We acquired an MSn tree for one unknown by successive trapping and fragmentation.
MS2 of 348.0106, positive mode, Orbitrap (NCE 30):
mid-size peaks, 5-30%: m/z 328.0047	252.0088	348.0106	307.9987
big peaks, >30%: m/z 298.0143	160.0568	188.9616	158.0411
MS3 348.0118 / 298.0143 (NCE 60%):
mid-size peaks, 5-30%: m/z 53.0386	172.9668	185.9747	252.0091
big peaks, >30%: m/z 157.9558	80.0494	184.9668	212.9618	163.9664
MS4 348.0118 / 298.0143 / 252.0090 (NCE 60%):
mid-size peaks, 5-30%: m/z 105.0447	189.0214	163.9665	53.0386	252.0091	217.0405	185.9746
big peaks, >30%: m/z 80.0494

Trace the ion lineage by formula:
C13H10Cl2F2N3O2+, minus CF2 gives C12H10Cl2N3O2+, minus CH2O2 gives C11H8Cl2N3+
ADDUCT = [M+H]+
FORMULA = C13H9Cl2F2N3O2
SMILES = O=C(Nc1ncc(Cl)cc1Cl)c1oc(C2CC2)nc1C(F)F
NAME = 2-cyclopropyl-N-(3,5-dichloropyridin-2-yl)-4-(difluoromethyl)-1,3-oxazole-5-carboxamide
